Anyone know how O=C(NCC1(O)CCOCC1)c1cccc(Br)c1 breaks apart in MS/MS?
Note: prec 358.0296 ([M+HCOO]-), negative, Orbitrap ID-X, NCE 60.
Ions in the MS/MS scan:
HIGH (>30%): 78.9187
MID (5-30%): 41.9983,44.9979
LOW (<5%): 197.9563,312.0252
